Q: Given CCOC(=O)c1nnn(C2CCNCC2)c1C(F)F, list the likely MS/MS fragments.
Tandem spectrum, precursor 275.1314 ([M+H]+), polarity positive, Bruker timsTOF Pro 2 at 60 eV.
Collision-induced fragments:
peak_list:
  73.0094: 19
  77.0393: 23
  80.0501: 26
  82.0659: 36
  83.0298: 17
  84.0817: 100
  93.0578: 23
  94.0652: 24
  98.0410: 45
  104.0502: 28
  117.0397: 17
  124.0564: 43
Collision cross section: 164.1
